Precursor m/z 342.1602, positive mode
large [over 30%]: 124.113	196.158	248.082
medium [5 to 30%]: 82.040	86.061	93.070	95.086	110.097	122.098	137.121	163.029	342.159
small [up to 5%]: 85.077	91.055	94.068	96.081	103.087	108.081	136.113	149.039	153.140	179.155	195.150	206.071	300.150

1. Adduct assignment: [M+H]+
2. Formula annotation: C14H23N5O3S
3. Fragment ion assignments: 248.082 C7H14N5O3S+; 124.113 C8H14N+; 95.086 C7H11+
4. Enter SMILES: CC(=O)N1CCN(S(=O)(=O)c2cnnn2C)CC12CCCCC2
5. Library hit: 1-{4-[(1-methyl-1H-1,2,3-triazol-5-yl)sulfonyl]-1,4-diazaspiro[5.5]undecan-1-yl}ethan-1-one
6. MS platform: Bruker timsTOF Pro 2
7. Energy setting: stepped 20/40/60 eV
8. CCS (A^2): 176.1
